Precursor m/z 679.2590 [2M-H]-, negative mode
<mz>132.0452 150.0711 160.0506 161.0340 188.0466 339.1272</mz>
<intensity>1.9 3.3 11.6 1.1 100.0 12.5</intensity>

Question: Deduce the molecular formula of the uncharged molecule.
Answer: C18H17FN4O2
Question: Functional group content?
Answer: amide, benzene ring, pyrazole, pyrimidine, aryl fluoride
Question: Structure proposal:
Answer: Cc1[nH]c2ccnn2c(=O)c1CC(=O)N1CCCc2ccc(F)cc21
Question: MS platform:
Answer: Bruker timsTOF Pro 2
Question: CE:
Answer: 60 eV
Question: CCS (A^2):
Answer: 248.6
